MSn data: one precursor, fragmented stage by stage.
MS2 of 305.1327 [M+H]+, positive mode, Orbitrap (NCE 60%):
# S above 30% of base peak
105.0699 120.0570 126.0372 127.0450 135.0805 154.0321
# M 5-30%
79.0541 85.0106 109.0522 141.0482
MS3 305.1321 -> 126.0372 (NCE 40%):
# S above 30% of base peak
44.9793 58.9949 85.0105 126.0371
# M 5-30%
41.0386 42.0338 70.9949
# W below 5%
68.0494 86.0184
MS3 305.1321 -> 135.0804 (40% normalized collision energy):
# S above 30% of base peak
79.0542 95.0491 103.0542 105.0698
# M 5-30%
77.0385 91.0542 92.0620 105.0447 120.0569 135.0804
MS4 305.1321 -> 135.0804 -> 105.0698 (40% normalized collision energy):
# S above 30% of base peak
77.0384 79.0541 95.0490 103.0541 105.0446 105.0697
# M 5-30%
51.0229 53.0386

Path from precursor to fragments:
C16H21N2O2S+ -(C10H13NO2)-> C6H8NS+
C16H21N2O2S+ -(C7H10N2OS)-> C9H11O+ -(CH2O)-> C8H9+
{"formula": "C16H20N2O2S", "smiles": "COc1ccc(CCNC(=O)Cc2sc(C)nc2C)cc1"}
